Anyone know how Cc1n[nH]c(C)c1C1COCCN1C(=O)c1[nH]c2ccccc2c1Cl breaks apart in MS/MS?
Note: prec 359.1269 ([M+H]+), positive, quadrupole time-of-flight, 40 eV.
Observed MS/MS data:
LOW (0-5%): m/z 97.0768, 123.0005
MID (5-30%): m/z 139.0872, 150.0108, 182.1297, 221.0485
HIGH (30-100%): m/z 178.0063
CCS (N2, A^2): 186.6
